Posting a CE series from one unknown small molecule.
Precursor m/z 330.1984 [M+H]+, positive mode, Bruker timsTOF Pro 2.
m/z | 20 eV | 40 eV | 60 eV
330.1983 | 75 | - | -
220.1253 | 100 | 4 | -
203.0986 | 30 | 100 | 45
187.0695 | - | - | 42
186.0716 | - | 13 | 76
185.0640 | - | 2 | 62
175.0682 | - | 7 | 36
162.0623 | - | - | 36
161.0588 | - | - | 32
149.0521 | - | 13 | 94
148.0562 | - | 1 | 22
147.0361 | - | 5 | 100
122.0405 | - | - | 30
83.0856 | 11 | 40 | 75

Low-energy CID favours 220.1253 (C12H15FN3+), whereas high-energy CID favours 147.0361 (C8H4FN2+).
formula: C19H24FN3O
smiles: C1CCCC1CC(=O)NC1CCN(c2ccc(F)cc2C#N)CC1
